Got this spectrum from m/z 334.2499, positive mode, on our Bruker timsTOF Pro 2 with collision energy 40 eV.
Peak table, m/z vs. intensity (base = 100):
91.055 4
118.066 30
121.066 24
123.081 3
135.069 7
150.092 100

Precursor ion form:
[M+H]+
Precursor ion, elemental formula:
C19H32N3O2+
Q: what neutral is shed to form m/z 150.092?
C10H20N2O
Molecular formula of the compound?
C19H31N3O2
Count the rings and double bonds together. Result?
6
Structure, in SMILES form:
c1cc(OC)cc(C(CNC(=O)NC2CCCC2)N(CC)CC)c1
